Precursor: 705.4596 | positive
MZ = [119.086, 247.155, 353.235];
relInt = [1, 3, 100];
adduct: [2M+H]+
neutral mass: 352.2263
formula: C21H28N4O
precursor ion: C42H57N8O2+
smiles: Cc1ccc(C2(CNC(=O)C3CCc4nncn4C3)CCCC2)c(C)c1
instrument: Bruker timsTOF Pro 2
collision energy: 20/40/60 eV combined
ccs: 273.2
